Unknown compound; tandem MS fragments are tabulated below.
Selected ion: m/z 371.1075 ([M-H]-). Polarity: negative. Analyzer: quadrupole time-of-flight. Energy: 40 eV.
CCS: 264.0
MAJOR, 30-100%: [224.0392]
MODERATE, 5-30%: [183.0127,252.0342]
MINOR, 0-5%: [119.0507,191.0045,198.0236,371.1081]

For [M-H]- the neutral molecule weighs 371.1075 + 1.0073 = 372.1148.
Formula: C19H20N2O4S, +1.1 ppm, RDBE 11 (one of 126 candidates at 10 ppm).
Main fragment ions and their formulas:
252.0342 C11H10NO4S-, loss of C8H9N
224.0392 C10H10NO3S-, loss of C9H9NO
191.0045 C9H5NO2S-, loss of C10H14NO2
183.0127 C8H7O3S-, loss of C11H12N2O
119.0507 C8H7O-, loss of C11H12N2O3S
Final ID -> Cc1ccc(N2CCC(NS(=O)(=O)c3ccc4c(c3)CCO4)C2=O)cc1 | C19H20N2O4S
